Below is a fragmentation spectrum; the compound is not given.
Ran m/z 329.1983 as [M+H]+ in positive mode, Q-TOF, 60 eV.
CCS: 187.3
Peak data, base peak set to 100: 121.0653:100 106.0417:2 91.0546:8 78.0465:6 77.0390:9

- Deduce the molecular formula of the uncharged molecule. C18H24N4O2
- Output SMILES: c1cc(Cn2cc(C(=O)N3CCC(CNC)C3)cn2)ccc1OC
